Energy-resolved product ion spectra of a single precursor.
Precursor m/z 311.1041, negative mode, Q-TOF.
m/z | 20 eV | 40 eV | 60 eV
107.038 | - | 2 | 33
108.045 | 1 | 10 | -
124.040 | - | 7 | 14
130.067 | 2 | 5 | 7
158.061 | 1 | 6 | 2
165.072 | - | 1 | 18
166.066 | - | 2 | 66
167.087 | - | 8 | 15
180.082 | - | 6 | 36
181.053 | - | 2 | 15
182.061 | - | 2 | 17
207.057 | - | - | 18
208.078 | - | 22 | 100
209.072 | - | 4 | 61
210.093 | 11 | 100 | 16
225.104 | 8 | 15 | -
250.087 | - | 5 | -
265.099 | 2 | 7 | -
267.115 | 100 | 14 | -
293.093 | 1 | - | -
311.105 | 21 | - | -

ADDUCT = [M-H]-
FRAGMENTS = 267.115 C16H15N2O2-, 225.104 C14H13N2O-, 209.072 C13H9N2O-, 207.057 C13H7N2O-, 124.040 C6H6NO2-, 107.038 C6H5NO-
FORMULA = C17H16N2O4
SMILES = Cn1cc(C(=O)N2Cc3ccccc3CC2C(=O)O)ccc1=O
NAME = 2-(1-methyl-6-oxo-1,6-dihydropyridine-3-carbonyl)-1,2,3,4-tetrahydroisoquinoline-3-carboxylic acid
